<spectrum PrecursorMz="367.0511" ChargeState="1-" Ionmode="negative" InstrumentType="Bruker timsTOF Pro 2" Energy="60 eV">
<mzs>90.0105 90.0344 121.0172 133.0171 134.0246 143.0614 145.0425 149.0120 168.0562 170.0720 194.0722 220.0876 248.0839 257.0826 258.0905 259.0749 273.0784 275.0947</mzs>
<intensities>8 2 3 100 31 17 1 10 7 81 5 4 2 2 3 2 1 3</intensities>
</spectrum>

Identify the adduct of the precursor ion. [M-H]-. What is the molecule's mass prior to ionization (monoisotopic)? 368.0579. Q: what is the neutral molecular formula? C17H12N4O4S. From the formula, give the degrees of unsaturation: 14. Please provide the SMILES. O=c1[nH]c2ccc(S(=O)(=O)Nc3cnc(-c4ccccc4)nc3)cc2o1.
